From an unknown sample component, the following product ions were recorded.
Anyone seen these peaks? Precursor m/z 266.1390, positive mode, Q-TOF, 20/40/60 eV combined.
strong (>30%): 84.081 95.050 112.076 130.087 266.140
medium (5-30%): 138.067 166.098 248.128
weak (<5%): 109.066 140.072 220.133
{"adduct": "[M+H]+", "formula": "C14H19NO4", "smiles": "Cc1ccc(CCC(=O)N2CCCC(C(=O)O)C2)o1"}
